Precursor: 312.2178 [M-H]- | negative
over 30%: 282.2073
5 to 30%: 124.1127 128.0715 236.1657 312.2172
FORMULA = C17H31NO4
PRECURSOR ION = C17H30NO4-
SMILES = CCOC1CC(NC(=O)C2(CO)CCOCC2)C1(CC)CC
INSTRUMENT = Bruker timsTOF Pro 2
COLLISION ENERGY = stepped 20/40/60 eV
CCS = 179.7
